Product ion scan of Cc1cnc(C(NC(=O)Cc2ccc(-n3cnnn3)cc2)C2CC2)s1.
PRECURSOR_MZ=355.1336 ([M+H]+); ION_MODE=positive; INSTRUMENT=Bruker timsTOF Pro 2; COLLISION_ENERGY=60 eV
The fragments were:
73.0112 7%
78.0344 4% [C5H4N+]
85.0112 4%
100.0223 3% [C4H6NS+]
104.0499 9% [C7H6N+]
112.0219 28% [C5H6NS+]
113.0292 10% [C5H7NS+]
117.0576 4% [C8H7N+]
118.0654 7% [C8H8N+]
119.0730 5%
131.0609 8%
136.0219 15% [C7H6NS+]
137.0298 100% [C7H7NS+]
149.0294 4% [C8H7NS+]
150.0376 64% [C8H8NS+]
152.0532 23% [C8H10NS+]
